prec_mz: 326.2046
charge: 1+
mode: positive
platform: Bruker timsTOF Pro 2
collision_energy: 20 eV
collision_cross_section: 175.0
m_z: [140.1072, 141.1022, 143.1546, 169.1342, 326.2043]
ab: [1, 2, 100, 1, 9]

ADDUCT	[M+H]+
NEUTRAL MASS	325.1966
FORMULA	C17H25F2N3O
PRECURSOR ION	C17H26F2N3O+
NAME	N-(2,2-difluoro-1-phenylethyl)-4-(propan-2-yl)-1,4-diazepane-1-carboxamide
SMILES	CC(C)N1CCCN(C(=O)NC(c2ccccc2)C(F)F)CC1
